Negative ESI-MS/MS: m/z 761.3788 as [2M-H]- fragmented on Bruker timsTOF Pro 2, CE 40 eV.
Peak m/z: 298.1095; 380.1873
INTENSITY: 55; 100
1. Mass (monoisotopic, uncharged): 381.1940
2. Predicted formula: C23H27NO4
3. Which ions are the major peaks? 380.1873 C23H26NO4-, 298.1095 C17H16NO4-
4. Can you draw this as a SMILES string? C1CCCCC1Oc1ccc(C(=O)N2CCOC(c3cccc(O)c3)C2)cc1
5. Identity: 3-{4-[4-(cyclohexyloxy)benzoyl]morpholin-2-yl}phenol
